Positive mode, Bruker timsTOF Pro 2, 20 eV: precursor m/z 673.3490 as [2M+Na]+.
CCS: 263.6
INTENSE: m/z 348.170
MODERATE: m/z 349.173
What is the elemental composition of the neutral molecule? C19H23N3O2
Calculate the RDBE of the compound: 10
